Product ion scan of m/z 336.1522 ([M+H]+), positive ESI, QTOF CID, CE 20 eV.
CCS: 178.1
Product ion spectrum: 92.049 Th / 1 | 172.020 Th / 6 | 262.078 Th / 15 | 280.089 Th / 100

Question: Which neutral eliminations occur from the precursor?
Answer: C4H8 (butene) to 280.089
Question: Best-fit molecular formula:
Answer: C17H19F2N3O2
Question: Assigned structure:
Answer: c1ccc(CN(C(=O)c2ccc(OC(F)F)nc2)C(C)(C)C)nc1
